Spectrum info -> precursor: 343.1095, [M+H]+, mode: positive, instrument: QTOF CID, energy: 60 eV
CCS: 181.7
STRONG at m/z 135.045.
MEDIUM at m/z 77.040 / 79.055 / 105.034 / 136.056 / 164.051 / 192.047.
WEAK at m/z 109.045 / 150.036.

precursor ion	C18H16FN2O4+
diagnostic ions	105.034 = benzoyl
formula	C18H15FN2O4
groups	amide; lactam; benzene ring; aryl fluoride
smiles	O=C1CCc2cc(C(=O)NCc3ccc4c(c3)OCO4)c(F)cc2N1
